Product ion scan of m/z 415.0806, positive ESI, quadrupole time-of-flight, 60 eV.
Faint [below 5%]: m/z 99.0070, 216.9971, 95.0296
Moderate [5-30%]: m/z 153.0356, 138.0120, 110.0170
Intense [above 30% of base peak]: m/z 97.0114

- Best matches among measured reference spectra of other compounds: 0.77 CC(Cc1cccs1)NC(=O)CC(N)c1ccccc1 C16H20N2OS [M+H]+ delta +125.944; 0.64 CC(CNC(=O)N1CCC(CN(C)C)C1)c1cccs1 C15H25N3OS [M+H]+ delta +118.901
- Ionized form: [M+H]+
- Neutral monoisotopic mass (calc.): 414.0719
- Possible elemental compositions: C10H17ClFN8O5P (+0.3 ppm), C17H19FN2O5S2 (+3.3 ppm), C15H11FN10O2S (-9.2 ppm); 276 CHNOPSFCl formulas within 10 ppm
- What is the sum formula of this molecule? C17H19FN2O5S2
- Ion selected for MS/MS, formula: C17H20FN2O5S2+
- For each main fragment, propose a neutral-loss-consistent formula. 216.9971 C8H6FO4S+, 153.0356 C8H6FO2+, 138.0120 C7H3FO2+, 110.0170 C6H3FO+
- Structural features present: ester; amide; methoxy; sulfonamide; benzene ring; thiophene; aryl fluoride
- Identify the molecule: methyl 2-[ethyl({[(thiophen-2-yl)methyl]carbamoyl}methyl)sulfamoyl]-6-fluorobenzoate
- Output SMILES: CCN(CC(=O)NCc1cccs1)S(=O)(=O)c1cccc(F)c1C(=O)OC
